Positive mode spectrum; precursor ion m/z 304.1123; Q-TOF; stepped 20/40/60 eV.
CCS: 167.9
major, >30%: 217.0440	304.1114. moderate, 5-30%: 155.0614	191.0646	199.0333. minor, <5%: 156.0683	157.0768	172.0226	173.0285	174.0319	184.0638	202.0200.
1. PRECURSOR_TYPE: [M+H]+
2. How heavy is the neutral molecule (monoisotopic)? 303.1041
3. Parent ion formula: C15H18N3O2S+
4. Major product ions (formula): 217.0440 C11H9N2OS+, 202.0200 C10H6N2OS+, 199.0333 C11H7N2S+, 191.0646 C10H11N2S+, 173.0285 C10H7NS+, 172.0226 C10H6NS+
5. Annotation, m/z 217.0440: C11H9N2OS+
6. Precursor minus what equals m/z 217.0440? C4H9NO
7. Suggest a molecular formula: C15H17N3O2S
8. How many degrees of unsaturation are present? 9
9. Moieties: alcohol; urea; pyridine; thiophene
10. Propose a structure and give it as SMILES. Cc1ccc(-c2ncccc2NC(=O)NC2(CO)CC2)s1
11. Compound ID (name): 3-[1-(hydroxymethyl)cyclopropyl]-1-[2-(5-methylthiophen-2-yl)pyridin-3-yl]urea
